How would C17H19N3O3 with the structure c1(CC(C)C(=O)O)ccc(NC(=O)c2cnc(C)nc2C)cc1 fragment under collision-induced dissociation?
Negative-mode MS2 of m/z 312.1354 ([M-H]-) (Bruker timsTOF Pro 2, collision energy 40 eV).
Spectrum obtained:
strong (>30%): 107.0621 239.1067
medium (5-30%): 160.0768 204.0668
weak (<5%): 132.0462
